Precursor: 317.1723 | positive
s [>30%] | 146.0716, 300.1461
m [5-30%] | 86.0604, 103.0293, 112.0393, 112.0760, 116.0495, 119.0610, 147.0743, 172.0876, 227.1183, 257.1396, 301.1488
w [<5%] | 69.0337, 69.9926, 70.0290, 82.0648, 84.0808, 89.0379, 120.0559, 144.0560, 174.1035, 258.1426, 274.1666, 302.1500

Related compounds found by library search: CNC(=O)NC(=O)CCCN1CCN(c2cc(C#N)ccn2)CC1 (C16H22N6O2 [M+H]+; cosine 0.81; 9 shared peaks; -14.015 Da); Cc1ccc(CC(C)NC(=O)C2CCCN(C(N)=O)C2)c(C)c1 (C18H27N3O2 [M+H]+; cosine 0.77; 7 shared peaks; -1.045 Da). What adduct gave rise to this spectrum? [M+H]+. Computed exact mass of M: 316.1648. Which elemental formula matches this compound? C15H20N6O2. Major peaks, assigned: 300.1461 C15H18N5O2+; 257.1396 C14H17N4O+; 146.0716 C8H8N3+; 112.0760 C6H10NO+; 86.0604 C4H8NO+. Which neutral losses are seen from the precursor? H3N (ammonia) to 300.1461. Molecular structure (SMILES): N#Cc1ccnc(N2CCN(CCCC(=O)NC(N)=O)CC2)c1. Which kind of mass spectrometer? Bruker timsTOF Pro 2. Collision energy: 20/40/60 eV combined. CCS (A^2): 182.9.
